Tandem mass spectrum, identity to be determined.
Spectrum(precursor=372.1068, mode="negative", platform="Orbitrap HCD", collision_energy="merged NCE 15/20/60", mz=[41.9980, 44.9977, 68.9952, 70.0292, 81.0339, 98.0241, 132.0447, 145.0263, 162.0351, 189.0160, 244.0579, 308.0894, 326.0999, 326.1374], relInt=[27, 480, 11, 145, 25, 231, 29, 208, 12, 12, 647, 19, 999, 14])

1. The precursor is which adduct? [M+HCOO]-
2. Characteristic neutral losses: CH2O2 (formic acid from the adduct) to 326.0999
3. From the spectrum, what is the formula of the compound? C16H16F3NO3
4. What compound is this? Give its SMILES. CC(O)(CNC(=O)c1ccccc1C(F)(F)F)Cc1ccco1
